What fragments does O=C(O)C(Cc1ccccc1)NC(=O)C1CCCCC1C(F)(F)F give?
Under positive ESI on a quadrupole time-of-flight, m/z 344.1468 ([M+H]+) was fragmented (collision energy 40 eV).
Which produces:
91.0551 <5>; 103.0552 <9>; 109.0457 <7>; 111.0612 <34>; 120.0814 <100>; 123.0424 <2>; 131.0673 <75>; 151.0736 <20>; 166.0865 <2>
Ion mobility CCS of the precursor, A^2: 171.5
